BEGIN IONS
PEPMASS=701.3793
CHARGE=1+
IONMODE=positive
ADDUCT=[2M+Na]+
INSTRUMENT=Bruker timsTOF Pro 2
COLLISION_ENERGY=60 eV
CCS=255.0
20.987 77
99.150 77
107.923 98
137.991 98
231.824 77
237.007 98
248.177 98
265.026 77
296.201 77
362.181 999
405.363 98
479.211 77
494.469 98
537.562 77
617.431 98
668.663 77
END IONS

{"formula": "C20H25N3O2", "smiles": "CC(NC(=O)NCCC1CCCO1)c1ccc(-c2cccnc2)cc1"}
